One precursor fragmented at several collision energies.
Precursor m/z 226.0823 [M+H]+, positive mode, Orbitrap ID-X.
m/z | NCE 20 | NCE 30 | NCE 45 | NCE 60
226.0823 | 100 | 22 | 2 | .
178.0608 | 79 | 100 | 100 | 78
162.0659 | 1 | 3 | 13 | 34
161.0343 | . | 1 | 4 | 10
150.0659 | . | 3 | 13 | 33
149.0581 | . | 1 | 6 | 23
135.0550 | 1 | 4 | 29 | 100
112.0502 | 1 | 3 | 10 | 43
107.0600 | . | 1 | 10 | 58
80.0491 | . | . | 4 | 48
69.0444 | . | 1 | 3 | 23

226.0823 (C9H12N3O4+) dominates at low energy and 135.0550 (C7H7N2O+) at high energy.
1. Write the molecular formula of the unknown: C9H11N3O4
2. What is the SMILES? N=c1ccn2c(n1)OC1C(O)C(CO)OC12
